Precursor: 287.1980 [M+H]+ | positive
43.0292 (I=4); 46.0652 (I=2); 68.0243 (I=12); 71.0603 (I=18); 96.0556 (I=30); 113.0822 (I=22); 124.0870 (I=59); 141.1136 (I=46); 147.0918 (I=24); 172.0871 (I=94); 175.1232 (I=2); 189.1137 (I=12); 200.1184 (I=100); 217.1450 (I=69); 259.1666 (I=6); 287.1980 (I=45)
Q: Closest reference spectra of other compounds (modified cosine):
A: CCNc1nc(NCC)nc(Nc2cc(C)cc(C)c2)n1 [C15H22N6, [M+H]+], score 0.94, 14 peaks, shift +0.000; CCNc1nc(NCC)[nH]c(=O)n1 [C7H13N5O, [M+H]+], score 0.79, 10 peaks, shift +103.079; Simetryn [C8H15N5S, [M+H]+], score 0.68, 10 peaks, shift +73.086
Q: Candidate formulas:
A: C17H25F3 (-0.4 ppm), C15H22N6 (+0.5 ppm), C12H23FN6O (-3.5 ppm), C14H26F4O (-4.4 ppm)
Q: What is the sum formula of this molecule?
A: C15H22N6
Q: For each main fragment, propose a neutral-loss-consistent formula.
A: 259.1666 C13H19N6+
Q: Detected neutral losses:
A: C2H4 (ethylene) to 259.1666
Q: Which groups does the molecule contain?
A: aniline nitrogen; benzene ring
Q: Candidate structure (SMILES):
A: CCNc1nc(NCC)nc(Nc2ccc(C)c(C)c2)n1
Q: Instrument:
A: Orbitrap ID-X
Q: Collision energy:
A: 45% (normalized)
